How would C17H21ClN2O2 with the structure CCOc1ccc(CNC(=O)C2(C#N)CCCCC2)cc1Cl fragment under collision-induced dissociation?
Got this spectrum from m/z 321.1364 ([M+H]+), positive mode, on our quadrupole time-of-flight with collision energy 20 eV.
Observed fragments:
| m/z | rel. int. | ion |
|---|---|---|
| 81.071 | 22 | C6H9+ |
| 108.081 | 89 | C7H10N+ |
| 122.096 | 22 | C8H12N+ |
| 136.075 | 24 | C8H10NO+ |
| 141.011 | 488 | C7H6ClO+ |
| 165.103 | 59 |  |
| 169.042 | 999 | C9H10ClO+ |
Ion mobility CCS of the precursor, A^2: 261.1
